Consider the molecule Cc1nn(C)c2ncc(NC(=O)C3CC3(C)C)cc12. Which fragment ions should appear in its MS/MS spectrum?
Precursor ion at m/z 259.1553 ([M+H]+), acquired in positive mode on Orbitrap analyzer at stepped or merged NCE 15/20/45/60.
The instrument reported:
111.0551 -> I=3; 147.0664 -> I=3 [C7H7N4+]; 148.0742 -> I=5 [C7H8N4+]; 162.0899 -> I=15 [C8H10N4+]; 163.0978 -> I=9 [C8H11N4+]; 189.0771 -> I=4 [C9H9N4O+]; 203.0928 -> I=5 [C10H11N4O+]; 259.1553 -> I=100 [C14H19N4O+]
